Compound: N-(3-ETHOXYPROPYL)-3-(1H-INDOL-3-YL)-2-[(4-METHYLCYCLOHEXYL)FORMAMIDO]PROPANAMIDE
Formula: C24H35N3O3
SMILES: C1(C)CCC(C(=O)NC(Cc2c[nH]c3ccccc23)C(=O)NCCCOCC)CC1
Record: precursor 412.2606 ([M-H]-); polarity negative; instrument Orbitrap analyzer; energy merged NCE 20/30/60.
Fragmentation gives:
major (>30%):
131.081 / 283.200 [C15H27N2O3-] / 412.258 [C24H34N3O3-]
moderate (5-30%):
73.040 / 113.071 / 152.107 [C9H14NO-] / 159.112 [C7H15N2O2-]
minor (<5%):
142.065 [C10H8N-] / 180.101 [C10H14NO2-] / 237.159 [C13H21N2O2-] / 271.143 [C16H19N2O2-]
